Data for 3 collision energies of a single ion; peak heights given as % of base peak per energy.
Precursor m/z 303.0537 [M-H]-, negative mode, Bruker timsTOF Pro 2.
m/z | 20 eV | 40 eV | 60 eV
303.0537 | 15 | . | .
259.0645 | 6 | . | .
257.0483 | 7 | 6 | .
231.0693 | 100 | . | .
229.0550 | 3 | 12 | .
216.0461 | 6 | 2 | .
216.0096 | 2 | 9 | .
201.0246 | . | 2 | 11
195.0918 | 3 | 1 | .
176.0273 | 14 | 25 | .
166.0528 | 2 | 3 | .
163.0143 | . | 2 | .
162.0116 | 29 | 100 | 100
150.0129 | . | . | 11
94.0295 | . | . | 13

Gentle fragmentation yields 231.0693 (C13H12ClN2-) as the main ion, while stronger fragmentation makes 162.0116 (C9H5ClN-) the main ion.
- Write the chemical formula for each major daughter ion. 231.0693 C13H12ClN2-, 229.0550 C13H10ClN2-, 162.0116 C9H5ClN-, 94.0295 C5H4NO-
- Molecular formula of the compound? C15H13ClN2O3
- 2D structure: O=C(O)CN(C(=O)c1ccnc2cc(Cl)ccc12)C1CC1
